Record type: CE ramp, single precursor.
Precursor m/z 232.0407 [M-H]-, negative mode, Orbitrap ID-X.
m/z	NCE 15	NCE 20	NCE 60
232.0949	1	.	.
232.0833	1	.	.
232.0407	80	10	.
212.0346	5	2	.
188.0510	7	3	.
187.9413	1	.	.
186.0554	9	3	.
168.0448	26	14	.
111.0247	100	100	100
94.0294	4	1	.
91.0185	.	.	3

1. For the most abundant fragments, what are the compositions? 168.0448 C11H6NO-; 111.0247 C6H4FO-
2. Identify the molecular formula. C12H8FNO3
3. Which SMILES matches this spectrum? O=C(O)c1ccnc(Oc2ccccc2F)c1
4. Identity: 4-pyridinecarboxylic acid,2-(2-fluorophenoxy)-
